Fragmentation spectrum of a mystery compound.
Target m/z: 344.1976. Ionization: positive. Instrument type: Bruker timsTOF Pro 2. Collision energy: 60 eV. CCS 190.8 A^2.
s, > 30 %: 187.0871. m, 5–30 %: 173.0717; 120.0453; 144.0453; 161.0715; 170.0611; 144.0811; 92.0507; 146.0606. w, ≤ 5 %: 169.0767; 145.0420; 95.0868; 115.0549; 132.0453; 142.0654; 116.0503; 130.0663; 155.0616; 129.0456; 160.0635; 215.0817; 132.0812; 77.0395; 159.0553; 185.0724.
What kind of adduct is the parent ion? [M+H]+. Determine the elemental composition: C19H25N3O3. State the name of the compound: N-(2-cyclopentyl-2-hydroxyethyl)-4-(4-oxo-3,4-dihydroquinazolin-2-yl)butanamide. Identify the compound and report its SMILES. O=C(CCCc1nc2ccccc2c(=O)[nH]1)NCC(O)C1CCCC1.
